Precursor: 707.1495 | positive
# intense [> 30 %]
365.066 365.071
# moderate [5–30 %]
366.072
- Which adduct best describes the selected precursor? [2M+Na]+
- Give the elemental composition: C16H14N4O3S
- Write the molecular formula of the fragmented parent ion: C32H28N8NaO6S2+
- Which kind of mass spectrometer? Bruker timsTOF Pro 2
- CE: 20 eV
- Collision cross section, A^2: 256.0
